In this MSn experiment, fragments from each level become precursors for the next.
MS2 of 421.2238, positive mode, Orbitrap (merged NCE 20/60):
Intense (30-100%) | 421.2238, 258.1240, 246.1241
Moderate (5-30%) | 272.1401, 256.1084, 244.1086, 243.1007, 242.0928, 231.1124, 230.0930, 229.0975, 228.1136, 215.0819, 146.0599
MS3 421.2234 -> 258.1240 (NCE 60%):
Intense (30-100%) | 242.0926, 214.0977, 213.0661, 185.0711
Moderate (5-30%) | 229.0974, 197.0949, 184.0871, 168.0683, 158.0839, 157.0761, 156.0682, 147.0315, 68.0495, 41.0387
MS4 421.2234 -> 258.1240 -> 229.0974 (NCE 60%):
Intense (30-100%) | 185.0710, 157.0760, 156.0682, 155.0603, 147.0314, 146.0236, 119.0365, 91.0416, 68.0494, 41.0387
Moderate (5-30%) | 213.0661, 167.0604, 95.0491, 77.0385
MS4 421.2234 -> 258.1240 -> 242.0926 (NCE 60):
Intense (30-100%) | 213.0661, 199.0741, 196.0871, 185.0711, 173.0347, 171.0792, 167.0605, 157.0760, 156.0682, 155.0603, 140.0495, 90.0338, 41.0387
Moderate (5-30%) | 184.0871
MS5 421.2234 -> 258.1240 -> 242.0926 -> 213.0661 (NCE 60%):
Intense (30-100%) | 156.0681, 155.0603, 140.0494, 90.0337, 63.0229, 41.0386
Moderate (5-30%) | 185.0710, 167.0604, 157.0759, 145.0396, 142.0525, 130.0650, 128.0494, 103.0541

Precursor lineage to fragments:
C24H29N4O3+ -(C10H13NO)-> C14H16N3O2+ -(CH3N)-> C13H13N2O2+
C24H29N4O3+ -(C10H13NO)-> C14H16N3O2+ -(CH4)-> C13H12N3O2+ -(CH3N)-> C12H9N2O2+
- Determine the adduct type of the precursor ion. [M+H]+
- State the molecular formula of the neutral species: C24H28N4O3
- Is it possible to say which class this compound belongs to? Diazinanes / Piperazines
- Elucidated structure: COc1cc2nc(C3CC3)nc(N3CCN(c4ccccc4OC)CC3)c2cc1OC
